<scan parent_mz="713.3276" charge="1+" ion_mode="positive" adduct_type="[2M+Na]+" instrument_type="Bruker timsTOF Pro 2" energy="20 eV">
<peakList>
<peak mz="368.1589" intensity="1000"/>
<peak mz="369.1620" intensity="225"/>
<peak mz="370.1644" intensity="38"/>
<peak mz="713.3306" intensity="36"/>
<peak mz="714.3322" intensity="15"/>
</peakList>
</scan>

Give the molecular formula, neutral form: C18H23N3O4.
